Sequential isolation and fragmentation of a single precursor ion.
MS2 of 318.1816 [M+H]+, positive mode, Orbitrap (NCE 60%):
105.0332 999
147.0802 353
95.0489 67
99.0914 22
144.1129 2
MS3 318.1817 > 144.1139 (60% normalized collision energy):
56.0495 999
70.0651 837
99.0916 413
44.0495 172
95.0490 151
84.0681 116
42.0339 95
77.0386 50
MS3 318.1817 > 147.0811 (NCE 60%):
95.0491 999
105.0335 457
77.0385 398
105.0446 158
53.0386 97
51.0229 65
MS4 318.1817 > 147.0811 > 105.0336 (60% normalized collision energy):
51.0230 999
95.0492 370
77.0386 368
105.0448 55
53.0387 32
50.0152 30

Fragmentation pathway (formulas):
C17H24N3O3+ -(C11H10O2)-> C6H14N3O+
C17H24N3O3+ -(C7H13N3O2)-> C10H11O+ -(C3H6)-> C7H5O+
Formula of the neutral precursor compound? C17H23N3O3
Candidate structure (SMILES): NC(=O)CN1CCN(C(=O)C2(c3ccccc3)CCCO2)CC1
